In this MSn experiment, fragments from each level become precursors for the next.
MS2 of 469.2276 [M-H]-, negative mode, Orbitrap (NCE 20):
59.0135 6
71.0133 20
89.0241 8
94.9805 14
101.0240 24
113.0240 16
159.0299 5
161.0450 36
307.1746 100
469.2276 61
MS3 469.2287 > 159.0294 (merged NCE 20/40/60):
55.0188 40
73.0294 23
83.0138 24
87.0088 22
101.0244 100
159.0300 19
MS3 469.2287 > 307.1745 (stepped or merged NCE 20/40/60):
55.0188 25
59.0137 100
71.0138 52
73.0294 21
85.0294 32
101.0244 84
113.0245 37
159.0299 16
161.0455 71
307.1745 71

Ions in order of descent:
C20H37O12- -(C14H30O7)-> C6H7O5-
C20H37O12- -(C6H10O5)-> C14H27O7-
{"formula": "C20H38O12", "smiles": "C1(O)C(OC2C(OCCC(O)CCC(C)C)OC(CO)C(O)C2O)OC(CO)C(O)C1O"}
